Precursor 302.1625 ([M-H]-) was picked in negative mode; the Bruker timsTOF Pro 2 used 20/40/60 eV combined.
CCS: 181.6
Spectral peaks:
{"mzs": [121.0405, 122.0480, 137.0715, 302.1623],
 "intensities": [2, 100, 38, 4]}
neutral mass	303.1695
formula	C15H21N5O2
smiles	COc1ccc(NC(=O)NCc2c(C)nn(C)c2C)c(C)n1
